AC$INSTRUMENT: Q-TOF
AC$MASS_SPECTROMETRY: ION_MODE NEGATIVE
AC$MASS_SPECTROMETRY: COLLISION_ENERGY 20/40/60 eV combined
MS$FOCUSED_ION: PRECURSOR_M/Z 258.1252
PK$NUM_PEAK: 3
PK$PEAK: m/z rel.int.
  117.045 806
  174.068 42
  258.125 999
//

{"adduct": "[M-H]-", "fragments": "174.068 C9H8N3O-, 117.045 C7H5N2-", "formula": "C14H17N3O2", "groups": "amide; alcohol; pyridine", "smiles": "O=C(NCC(O)C1CCC1)c1cc2cccnc2[nH]1"}
